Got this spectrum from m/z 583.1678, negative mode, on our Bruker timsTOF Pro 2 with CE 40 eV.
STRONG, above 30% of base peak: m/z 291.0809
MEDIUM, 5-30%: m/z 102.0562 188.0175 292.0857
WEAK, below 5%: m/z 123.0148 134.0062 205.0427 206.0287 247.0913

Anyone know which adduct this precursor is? [2M-H]-
MolecularFormula: C14H16N2O3S
Product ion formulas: 291.0809 C14H15N2O3S-; 188.0175 C10H6NOS-; 102.0562 C4H8NO2-
Molecular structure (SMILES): O=C(O)CCCNC(=O)CCc1nc2ccccc2s1
